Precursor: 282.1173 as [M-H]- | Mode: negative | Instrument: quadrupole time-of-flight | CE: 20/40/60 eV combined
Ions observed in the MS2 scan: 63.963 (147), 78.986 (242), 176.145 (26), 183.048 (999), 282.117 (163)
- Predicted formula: C14H21NO3S
- Major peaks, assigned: 183.048 C9H11O2S-; 78.986 CH3O2S-; 63.963 O2S-
- Write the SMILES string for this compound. Cc1ccc(S(=O)(=O)CC(=O)NCC(C)C)cc1C
